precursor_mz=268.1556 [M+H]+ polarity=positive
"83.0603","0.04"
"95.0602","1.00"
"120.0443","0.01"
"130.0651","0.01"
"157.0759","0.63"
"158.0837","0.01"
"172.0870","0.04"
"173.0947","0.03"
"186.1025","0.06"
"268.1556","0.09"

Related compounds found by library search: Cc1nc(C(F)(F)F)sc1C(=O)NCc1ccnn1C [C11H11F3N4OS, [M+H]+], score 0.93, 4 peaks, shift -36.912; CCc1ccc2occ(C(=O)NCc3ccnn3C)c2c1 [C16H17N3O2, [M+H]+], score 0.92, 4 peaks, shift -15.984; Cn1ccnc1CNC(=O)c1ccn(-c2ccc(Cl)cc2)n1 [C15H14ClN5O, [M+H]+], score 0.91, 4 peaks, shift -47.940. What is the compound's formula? C15H17N5. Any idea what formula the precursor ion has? C15H18N5+. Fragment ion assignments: 186.1025 C11H12N3+; 172.0870 C10H10N3+; 157.0759 C10H9N2+; 95.0602 C5H7N2+; 83.0603 C4H7N2+. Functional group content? secondary amine; benzene ring; imidazole. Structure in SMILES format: Cn1ccnc1CNCc1ccc(-n2ccnc2)cc1. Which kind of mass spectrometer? Orbitrap ID-X. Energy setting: 30% (normalized).
